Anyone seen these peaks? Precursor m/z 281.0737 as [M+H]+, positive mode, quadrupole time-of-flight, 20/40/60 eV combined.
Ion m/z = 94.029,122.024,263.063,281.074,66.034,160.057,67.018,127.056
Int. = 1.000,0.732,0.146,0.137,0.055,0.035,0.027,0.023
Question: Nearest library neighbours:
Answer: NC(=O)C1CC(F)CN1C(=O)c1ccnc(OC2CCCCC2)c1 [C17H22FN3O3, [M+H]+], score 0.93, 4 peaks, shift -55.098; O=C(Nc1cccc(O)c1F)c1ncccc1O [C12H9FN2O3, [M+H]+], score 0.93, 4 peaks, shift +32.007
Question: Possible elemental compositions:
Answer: C13H10F2N2O3 (+1.7 ppm), C9H9FN8S (+3.3 ppm), C11H15F2O4P (-4.2 ppm); 44 CHNOPSFCl formulas within 10 ppm
Question: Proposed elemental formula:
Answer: C13H10F2N2O3
Question: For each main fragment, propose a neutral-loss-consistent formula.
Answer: 263.063 C13H9F2N2O2+; 122.024 C6H4NO2+; 94.029 C5H4NO+
Question: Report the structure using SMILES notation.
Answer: COc1cc(F)c(NC(=O)c2ncccc2O)cc1F
